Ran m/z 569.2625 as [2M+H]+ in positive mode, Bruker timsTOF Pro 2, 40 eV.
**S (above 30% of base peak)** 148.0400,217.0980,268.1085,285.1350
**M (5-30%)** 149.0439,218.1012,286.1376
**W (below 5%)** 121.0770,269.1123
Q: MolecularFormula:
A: C15H16N4O2
Q: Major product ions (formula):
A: 285.1350 C15H17N4O2+, 217.0980 C12H13N2O2+, 148.0400 C8H6NO2+
Q: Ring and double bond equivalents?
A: 10
Q: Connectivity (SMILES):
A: NC(=O)c1ccc(C(=O)N2CCCC2c2cn[nH]c2)cc1
